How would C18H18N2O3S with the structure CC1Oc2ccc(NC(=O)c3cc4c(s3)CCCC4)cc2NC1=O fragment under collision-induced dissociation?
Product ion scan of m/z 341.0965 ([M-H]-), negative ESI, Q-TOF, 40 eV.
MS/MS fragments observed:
mz,intensity,formula
137.043,100,C8H9S-
147.020,12,C7H3N2O2-
149.036,19,C7H5N2O2-
159.020,5,C8H3N2O2-
160.041,28,C9H6NO2-
161.035,3,C8H5N2O2-
175.016,8,C8H3N2O3-
175.052,40,C9H7N2O2-
185.036,7,C10H5N2O2-
203.046,88,C10H7N2O3-
251.082,8,
285.071,59,C15H13N2O2S-
